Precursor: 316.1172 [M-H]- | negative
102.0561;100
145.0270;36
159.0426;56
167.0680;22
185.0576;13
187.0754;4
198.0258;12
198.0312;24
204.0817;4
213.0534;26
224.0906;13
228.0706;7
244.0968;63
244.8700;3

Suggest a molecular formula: C15H18F3NO3. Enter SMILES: CC(CC(=O)N(C)CCC(=O)O)c1cccc(C(F)(F)F)c1. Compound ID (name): 3-{N-methyl-3-[3-(trifluoromethyl)phenyl]butanamido}propanoic acid. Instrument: Bruker timsTOF Pro 2. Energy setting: 40 eV. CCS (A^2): 180.8.
